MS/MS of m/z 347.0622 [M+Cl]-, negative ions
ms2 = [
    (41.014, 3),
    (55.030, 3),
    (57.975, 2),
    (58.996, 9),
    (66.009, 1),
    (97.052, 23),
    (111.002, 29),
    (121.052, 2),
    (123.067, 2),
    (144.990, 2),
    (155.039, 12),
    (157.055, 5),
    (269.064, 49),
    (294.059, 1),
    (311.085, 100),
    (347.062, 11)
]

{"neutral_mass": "312.0939", "formula": "C10H16N8S2", "fragments": "311.085 C10H15N8S2-; 269.064 C9H13N6S2-; 111.002 C4H3N2S-", "neutral_losses": "ClH (hydrogen chloride) to 311.085", "class": "Thiazoles", "name": "Tiotidine", "smiles": "CN=C(NC#N)NCCSCc1csc(N=C(N)N)n1", "instrument": "Orbitrap ID-X", "collision_energy": "stepped or merged NCE 15/20/60"}
